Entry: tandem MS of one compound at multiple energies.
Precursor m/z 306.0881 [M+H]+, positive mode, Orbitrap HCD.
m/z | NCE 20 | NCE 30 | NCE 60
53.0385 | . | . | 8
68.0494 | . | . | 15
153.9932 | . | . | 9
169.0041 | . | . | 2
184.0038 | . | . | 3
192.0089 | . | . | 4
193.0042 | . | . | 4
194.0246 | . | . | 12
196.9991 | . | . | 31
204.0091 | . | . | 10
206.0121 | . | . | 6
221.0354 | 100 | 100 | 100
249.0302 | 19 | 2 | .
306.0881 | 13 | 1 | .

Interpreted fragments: 249.0302 C9H8F3N2OS+; 221.0354 C8H8F3N2S+; 194.0246 C7H7F3NS+; 68.0494 C4H6N+. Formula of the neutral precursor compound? C12H14F3N3OS. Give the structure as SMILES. C1CCN(c2ncc(C(F)(F)F)s2)C1C(=O)NC1CC1.
